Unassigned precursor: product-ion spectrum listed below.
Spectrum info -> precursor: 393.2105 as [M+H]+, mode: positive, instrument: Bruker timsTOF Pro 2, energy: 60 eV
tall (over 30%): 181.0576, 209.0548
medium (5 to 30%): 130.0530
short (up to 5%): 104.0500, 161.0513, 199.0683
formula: C20H26F2N4O2
smiles: FC(F)c1nc2cc(C(=O)N3CCC(N4CCOC(C)C4)CC3)ccc2n1C
